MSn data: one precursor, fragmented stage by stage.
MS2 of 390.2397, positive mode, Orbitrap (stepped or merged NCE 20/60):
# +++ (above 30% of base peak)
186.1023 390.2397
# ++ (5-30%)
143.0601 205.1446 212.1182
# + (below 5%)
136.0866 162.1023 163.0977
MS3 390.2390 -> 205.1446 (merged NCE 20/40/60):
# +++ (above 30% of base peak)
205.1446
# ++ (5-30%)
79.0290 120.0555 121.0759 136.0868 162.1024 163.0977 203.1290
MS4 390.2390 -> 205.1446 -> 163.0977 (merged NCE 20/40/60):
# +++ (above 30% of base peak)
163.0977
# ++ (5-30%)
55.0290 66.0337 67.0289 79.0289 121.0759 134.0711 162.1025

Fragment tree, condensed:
C22H28N7+ -(C11H11N3)-> C11H17N4+ -(C3H6)-> C8H11N4+
ADDUCT	[M+H]+
FORMULA	C22H27N7
SMILES	Cc1cc(N2CCN(c3nc4ccccc4nc3C)CC2)nc(N2CCCC2)n1
NAME	2-methyl-3-{4-[6-methyl-2-(pyrrolidin-1-yl)pyrimidin-4-yl]piperazin-1-yl}quinoxaline
